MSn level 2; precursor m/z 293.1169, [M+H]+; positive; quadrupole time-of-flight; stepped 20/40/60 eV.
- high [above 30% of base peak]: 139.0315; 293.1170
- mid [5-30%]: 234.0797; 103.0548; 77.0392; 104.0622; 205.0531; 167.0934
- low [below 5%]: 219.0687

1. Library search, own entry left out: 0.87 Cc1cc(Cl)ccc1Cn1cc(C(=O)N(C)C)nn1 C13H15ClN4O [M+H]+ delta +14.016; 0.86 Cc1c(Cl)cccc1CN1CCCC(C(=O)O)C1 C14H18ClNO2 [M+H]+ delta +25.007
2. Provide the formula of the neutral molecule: C14H17ClN4O
3. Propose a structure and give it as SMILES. CNC(=O)Cn1cc(NCc2ccc(Cl)cc2C)cn1
